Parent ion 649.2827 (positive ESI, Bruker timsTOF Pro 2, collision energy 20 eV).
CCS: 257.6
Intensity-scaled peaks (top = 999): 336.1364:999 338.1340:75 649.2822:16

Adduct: [2M+Na]+
Formula: C14H23N3O3S
